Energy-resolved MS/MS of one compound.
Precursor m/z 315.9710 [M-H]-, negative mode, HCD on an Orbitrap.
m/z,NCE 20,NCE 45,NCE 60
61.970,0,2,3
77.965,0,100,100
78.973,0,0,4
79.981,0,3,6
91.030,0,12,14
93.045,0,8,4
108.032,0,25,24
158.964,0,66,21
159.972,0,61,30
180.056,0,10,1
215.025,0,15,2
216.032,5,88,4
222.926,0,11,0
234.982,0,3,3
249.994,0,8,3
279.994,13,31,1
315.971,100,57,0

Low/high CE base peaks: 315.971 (C11H8Cl2N3O2S-) / 77.965 (NO2S-).
Top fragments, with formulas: 279.994 C11H7ClN3O2S-, 159.972 C6H4Cl2N-, 158.964 C6H3Cl2N-, 91.030 C5H3N2-, 77.965 NO2S-
Which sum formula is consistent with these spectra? C11H9Cl2N3O2S
Give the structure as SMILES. NS(=O)(=O)c1cccnc1Nc1cccc(Cl)c1Cl
